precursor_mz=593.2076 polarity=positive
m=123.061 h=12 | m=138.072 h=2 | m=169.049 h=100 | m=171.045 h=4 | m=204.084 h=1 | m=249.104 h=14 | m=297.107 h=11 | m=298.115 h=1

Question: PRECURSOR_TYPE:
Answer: [2M+H]+
Question: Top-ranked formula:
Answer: C14H17FN2O2S
Question: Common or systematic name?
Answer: (2R)-N-({4-fluoro-2-[(methylsulfanyl)methyl]phenyl}methyl)-5-oxopyrrolidine-2-carboxamide
Question: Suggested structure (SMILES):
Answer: CSCc1cc(F)ccc1CNC(=O)C1CCC(=O)N1
Question: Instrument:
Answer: Bruker timsTOF Pro 2
Question: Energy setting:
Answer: 40 eV
Question: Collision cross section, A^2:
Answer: 228.0
